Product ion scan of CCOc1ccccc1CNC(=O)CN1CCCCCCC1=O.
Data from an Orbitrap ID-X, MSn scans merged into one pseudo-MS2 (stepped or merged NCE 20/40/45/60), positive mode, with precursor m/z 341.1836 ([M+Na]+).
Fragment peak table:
```text
65.039 / 53 [C5H5+]
91.054 / 115 [C7H7+]
115.054 / 21 [C9H7+]
135.080 / 194 [C9H11O+]
341.183 / 999 [C18H26N2NaO3+]
```
